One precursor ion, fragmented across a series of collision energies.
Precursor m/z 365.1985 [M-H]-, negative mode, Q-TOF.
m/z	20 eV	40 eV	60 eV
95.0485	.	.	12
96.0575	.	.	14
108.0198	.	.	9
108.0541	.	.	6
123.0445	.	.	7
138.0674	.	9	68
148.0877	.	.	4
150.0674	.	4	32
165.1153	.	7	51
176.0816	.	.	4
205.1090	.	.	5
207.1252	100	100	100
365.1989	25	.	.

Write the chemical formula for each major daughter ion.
207.1252 C10H15N4O-; 165.1153 C8H13N4-; 150.0674 C7H8N3O-; 138.0674 C6H8N3O-; 96.0575 C4H6N3-; 95.0485 C6H7O-
Which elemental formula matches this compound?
C21H26N4O2
SMILES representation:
CC(=O)Nc1cn[nH]c1C1CCCN(C(=O)C2CCCc3ccccc32)C1
